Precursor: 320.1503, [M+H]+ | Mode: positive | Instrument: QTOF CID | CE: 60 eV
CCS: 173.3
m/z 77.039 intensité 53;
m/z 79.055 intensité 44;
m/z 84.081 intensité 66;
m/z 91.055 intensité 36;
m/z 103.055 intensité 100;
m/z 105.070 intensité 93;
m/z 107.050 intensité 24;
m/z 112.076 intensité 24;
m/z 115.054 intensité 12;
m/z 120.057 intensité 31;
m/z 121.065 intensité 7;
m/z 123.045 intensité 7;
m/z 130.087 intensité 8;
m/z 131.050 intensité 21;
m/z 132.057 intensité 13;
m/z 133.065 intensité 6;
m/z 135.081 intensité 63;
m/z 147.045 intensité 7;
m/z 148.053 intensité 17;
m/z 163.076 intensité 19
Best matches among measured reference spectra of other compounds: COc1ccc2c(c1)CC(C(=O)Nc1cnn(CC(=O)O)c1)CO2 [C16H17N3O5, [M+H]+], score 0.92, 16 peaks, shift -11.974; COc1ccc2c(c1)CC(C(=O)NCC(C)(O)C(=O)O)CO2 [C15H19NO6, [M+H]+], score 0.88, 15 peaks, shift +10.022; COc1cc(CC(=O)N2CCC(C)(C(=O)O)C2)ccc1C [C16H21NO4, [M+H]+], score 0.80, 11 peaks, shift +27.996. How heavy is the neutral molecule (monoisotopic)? 319.1420. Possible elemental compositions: C17H21NO5 (+3.3 ppm), C15H23F2NO2S (+4.0 ppm), C10H18FN7O4 (+8.1 ppm); 33 CHNOPSFCl formulas within 10 ppm. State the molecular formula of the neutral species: C17H21NO5. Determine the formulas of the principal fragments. 135.081 C9H11O+; 105.070 C8H9+; 103.055 C8H7+; 84.081 C5H10N+; 77.039 C6H5+. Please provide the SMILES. COc1ccc2c(c1)CC(C(=O)N1CCCC(C(=O)O)C1)CO2.
